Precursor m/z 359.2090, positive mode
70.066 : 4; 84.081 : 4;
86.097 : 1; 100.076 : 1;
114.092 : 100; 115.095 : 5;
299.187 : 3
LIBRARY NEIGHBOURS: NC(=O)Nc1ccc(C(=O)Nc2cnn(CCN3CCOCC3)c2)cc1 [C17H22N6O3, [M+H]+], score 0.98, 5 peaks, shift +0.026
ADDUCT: [M+H]+
FORMULA: C19H26N4O3
GROUPS: amide; methoxy; tertiary amine; benzene ring; morpholine; pyrazole
NAME: 2-methoxy-N-{1-[2-(morpholin-4-yl)ethyl]-1H-pyrazol-4-yl}-2-phenylpropanamide
SMILES: c1(C(C)(OC)C(=O)Nc2cnn(CCN3CCOCC3)c2)ccccc1
INSTRUMENT: Bruker timsTOF Pro 2
COLLISION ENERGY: 40 eV
